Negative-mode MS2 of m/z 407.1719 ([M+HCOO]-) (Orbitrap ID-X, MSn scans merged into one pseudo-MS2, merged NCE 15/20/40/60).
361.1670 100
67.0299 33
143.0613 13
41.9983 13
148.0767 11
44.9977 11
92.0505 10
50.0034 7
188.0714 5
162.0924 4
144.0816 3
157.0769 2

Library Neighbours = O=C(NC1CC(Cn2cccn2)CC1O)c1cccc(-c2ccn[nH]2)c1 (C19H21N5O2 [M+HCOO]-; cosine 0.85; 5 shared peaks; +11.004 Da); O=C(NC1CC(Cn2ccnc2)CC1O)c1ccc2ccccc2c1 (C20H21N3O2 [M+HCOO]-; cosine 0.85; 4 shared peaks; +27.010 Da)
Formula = C21H22N4O2
Fragments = 361.1670 C21H21N4O2-, 188.0714 C11H10NO2-, 162.0924 C10H12NO-, 148.0767 C9H10NO-, 143.0613 C9H7N2-, 67.0299 C3H3N2-, 50.0034 C3N-, 41.9983 CNO-
Neutral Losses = CH2O2 (formic acid from the adduct) to 361.1670
Groups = amide; benzene ring; imidazole
Smiles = C(NC(=O)CNC(=O)c1cc(C)cc(C)c1)c1ccccc1-n1ccnc1
